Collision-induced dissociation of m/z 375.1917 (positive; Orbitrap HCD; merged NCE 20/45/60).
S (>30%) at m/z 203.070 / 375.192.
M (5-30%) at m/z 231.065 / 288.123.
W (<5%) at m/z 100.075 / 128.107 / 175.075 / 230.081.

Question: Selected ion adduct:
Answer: [M+H]+
Question: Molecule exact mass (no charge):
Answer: 374.1842
Question: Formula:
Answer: C20H26N2O5
Question: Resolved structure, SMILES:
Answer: Cc1c(CC(=O)NCCCN2CCOCC2)c(=O)oc2c(C)c(O)ccc12
